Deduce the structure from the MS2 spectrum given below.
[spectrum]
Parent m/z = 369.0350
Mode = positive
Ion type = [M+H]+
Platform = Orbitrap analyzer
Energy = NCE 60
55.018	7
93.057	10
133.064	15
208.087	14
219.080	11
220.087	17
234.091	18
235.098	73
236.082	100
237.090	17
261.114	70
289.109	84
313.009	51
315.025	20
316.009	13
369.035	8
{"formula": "C17H13BrN4O", "smiles": "c1c(NC(=O)C=C)ccc2ncnc(Nc3cccc(Br)c3)c12", "reported_from": "Homo sapiens"}
